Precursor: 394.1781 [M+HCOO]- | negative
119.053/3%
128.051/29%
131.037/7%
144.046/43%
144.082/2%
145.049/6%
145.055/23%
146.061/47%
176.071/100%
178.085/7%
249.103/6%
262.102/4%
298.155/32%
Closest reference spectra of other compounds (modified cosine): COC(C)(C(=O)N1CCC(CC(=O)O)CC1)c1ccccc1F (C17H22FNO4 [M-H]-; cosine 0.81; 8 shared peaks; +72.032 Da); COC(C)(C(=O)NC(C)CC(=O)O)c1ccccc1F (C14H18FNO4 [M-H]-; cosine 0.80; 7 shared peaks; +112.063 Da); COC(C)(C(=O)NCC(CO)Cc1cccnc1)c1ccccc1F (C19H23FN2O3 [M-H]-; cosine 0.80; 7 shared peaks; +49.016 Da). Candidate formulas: C18H24FN3O3 (-0.8 ppm), C16H24ClN7 (+4.9 ppm), C17H29ClFNO3 (-6.0 ppm), C15H28ClN3O4 (+8.8 ppm), C14H28N3O5P (+9.3 ppm); 38 CHNOPSFCl formulas within 10 ppm. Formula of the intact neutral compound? C18H24FN3O3. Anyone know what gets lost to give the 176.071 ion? C9H15FN2O3. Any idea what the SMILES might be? CC(OC)(C(=O)NCC(CO)Cc1cnn(C)c1)c1ccccc1F. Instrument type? Bruker timsTOF Pro 2. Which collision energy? 40 eV. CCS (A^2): 192.6.
